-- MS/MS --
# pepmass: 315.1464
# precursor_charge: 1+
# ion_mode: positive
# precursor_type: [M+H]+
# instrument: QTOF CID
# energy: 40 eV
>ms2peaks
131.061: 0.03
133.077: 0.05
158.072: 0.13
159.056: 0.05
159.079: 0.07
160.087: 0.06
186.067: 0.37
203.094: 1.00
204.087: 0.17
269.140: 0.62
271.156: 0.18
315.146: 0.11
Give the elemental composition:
C16H18N4O3
Which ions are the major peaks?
271.156 C15H19N4O+, 269.140 C15H17N4O+, 203.094 C10H11N4O+, 186.067 C10H8N3O+, 160.087 C9H10N3+, 158.072 C9H8N3+
Neutral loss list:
CO2 (carbon dioxide) to 271.156; CH2O2 (formic acid (or H2O + CO)) to 269.140
What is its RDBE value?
10
Give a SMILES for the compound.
Cc1cc(-n2cncn2)ccc1C(=O)NC1(C(=O)O)CCCC1
